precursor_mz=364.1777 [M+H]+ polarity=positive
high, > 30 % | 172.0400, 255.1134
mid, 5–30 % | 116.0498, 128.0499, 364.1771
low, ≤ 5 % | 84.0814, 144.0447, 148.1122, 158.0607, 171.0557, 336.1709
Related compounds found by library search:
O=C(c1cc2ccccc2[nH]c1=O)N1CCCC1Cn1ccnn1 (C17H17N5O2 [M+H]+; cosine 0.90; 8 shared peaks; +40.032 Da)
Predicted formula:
C20H21N5O2
Annotated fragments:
255.1134 C15H15N2O2+, 172.0400 C10H6NO2+, 128.0499 C9H6N+, 116.0498 C8H6N+, 84.0814 C5H10N+
Translate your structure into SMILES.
c1(C(=O)N2CCCC2Cn2cc(C3CC3)nn2)cc2ccccc2[nH]c1=O
Q: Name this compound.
3-[(2S)-2-[(4-cyclopropyl-1H-1,2,3-triazol-1-yl)methyl]pyrrolidine-1-carbonyl]-1,2-dihydroquinolin-2-one
Instrument:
Bruker timsTOF Pro 2
Which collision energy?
stepped 20/40/60 eV
CCS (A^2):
185.1
